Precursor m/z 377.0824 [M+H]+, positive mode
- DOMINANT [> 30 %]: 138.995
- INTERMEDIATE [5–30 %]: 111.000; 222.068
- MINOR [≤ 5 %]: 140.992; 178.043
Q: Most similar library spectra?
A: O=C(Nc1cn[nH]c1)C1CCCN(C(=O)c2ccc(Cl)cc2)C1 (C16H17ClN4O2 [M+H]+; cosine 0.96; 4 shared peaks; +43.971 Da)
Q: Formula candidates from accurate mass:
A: C19H18Cl2N2O2 (+1.6 ppm), C10H8F4N10O2 (-4.4 ppm), C11H15F3N2O9 (+5.7 ppm), C9H19F2N6O2PS2 (+9.2 ppm); 173 CHNOPSFCl formulas within 10 ppm
Q: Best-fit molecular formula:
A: C19H18Cl2N2O2
Q: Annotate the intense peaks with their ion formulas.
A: 222.068 C12H13ClNO+, 138.995 C7H4ClO+, 111.000 C6H4Cl+
Q: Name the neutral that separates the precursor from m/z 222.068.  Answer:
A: C7H6ClNO
Q: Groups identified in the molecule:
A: amide; benzene ring; piperidine; aryl chloride
Q: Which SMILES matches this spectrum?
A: O=C(Nc1ccc(Cl)cc1)C1CCN(C(=O)c2ccc(Cl)cc2)CC1
Q: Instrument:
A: Bruker timsTOF Pro 2
Q: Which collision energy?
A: 40 eV
Q: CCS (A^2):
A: 194.1
